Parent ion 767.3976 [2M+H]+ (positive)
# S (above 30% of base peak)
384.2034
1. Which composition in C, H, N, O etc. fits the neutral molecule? C20H25N5O3
2. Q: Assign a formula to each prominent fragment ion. 384.2034 C20H26N5O3+
3. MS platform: Bruker timsTOF Pro 2
4. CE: 20/40/60 eV combined
5. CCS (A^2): 280.6
